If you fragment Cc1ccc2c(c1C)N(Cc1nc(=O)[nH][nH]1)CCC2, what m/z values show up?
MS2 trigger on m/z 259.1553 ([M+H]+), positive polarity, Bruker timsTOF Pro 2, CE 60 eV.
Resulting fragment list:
HIGH: 130.0657 131.0733 144.0813 145.0890 146.0967 160.1125
MID: 91.0549 105.0703 117.0579 117.0705 128.0624 129.0703
LOW: 77.0391 103.0552 115.0555 118.0654 119.0859 133.0887 134.0978 158.0968
CCS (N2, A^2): 160.5
